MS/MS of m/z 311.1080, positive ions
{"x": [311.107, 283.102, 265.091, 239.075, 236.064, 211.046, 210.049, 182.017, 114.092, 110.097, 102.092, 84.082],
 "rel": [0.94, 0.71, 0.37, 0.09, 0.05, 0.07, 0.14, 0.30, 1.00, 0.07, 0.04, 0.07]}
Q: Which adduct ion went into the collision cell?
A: [M+H]+
Q: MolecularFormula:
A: C14H16ClFN4O
Q: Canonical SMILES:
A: OC1CCN(Cc2cn(-c3ccc(Cl)cc3F)nn2)CC1
Q: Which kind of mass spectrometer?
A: Bruker timsTOF Pro 2
Q: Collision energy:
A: 20 eV
Q: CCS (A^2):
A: 175.4
